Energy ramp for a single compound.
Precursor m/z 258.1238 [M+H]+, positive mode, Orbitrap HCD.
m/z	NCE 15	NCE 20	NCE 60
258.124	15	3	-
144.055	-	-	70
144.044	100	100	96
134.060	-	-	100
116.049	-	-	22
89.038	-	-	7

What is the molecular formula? C14H15N3O2. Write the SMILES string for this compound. NC(=O)C1CCN(C(=O)c2ccc3[nH]ccc3c2)C1.
